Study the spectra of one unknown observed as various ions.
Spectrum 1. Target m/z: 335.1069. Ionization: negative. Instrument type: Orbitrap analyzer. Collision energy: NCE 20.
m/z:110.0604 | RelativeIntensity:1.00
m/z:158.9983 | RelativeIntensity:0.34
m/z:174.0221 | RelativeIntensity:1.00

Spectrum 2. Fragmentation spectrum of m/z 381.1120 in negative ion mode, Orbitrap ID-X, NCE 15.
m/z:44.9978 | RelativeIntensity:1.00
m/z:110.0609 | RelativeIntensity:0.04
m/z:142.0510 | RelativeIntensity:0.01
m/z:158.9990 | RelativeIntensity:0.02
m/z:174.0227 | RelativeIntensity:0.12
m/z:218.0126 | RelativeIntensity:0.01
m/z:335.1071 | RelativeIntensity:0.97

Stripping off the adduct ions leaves 336.1142 from 335.1069 as [M-H]-; 336.1138 from 381.1120 as [M+HCOO]-.
Chemical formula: C16H20N2O4S. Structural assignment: CN(C)S(=O)(=O)c1ccc(C(=O)NCCCc2ccccc2)o1.
